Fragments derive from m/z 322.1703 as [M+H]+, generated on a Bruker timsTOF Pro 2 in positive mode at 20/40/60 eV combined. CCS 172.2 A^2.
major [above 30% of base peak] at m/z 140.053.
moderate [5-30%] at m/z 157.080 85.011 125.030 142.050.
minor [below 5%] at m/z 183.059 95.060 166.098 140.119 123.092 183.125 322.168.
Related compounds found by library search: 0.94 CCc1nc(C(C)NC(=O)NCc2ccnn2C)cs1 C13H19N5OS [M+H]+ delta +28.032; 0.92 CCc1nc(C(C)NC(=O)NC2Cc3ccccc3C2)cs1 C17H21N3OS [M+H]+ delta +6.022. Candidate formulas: C15H23N5OS (+2.2 ppm), C13H28N3O2PS (-3.0 ppm), C10H23F4N5S (+6.2 ppm), C17H21F2N3O (-7.0 ppm); 26 CHNOPSFCl formulas within 10 ppm. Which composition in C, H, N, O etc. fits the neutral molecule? C15H23N5OS. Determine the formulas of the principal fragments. 183.059 C8H11N2OS+, 166.098 C8H12N3O+, 157.080 C7H13N2S+, 140.119 C7H14N3+, 140.053 C7H10NS+, 125.030 C6H7NS+, 95.060 C5H7N2+. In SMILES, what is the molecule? c1nn(C)cc1CCCNC(=O)NC(C)c1csc(CC)n1.
